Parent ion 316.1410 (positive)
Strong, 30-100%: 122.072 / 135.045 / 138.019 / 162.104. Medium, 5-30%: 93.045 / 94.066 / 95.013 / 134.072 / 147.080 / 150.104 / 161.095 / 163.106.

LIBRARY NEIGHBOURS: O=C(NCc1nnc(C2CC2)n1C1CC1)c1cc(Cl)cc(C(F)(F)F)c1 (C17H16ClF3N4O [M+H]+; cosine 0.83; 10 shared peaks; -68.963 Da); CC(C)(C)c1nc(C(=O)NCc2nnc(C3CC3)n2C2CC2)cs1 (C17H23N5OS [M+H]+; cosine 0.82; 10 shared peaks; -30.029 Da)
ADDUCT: [M+H]+
NEUTRAL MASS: 315.1331
CANDIDATE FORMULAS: C10H20F3N5OS (-1.1 ppm), C15H17N5O3 (+1.9 ppm), C10H15F2N9O (-9.6 ppm); 36 CHNOPSFCl formulas within 10 ppm
FORMULA: C15H17N5O3
FRAGMENTS: 162.104 C9H12N3+, 150.104 C8H12N3+, 138.019 C6H4NO3+, 134.072 C7H8N3+, 122.072 C6H8N3+, 95.013 C5H3O2+, 93.045 C5H5N2+
SMILES: NC(=O)c1ccc(C(=O)NCc2nnc(C3CC3)n2C2CC2)o1
INSTRUMENT: Bruker timsTOF Pro 2
COLLISION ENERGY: 40 eV
CCS: 176.3
